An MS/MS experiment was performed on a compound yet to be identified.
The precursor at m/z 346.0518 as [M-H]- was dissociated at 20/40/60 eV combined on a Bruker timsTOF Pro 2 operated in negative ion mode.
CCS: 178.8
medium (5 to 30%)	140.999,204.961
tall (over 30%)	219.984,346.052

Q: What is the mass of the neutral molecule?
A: 347.0594
Q: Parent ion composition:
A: C14H17ClNO5S-
Q: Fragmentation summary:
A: 219.984 C7H7ClNO3S-
Q: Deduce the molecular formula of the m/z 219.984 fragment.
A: C7H7ClNO3S-
Q: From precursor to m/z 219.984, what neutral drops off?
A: C7H10O2
Q: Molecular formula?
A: C14H18ClNO5S
Q: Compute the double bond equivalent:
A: 6
Q: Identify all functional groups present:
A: carboxylic acid, methoxy, sulfonamide, benzene ring, aryl chloride
Q: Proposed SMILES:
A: COc1ccc(S(=O)(=O)NCC2(C(=O)O)CCCC2)cc1Cl
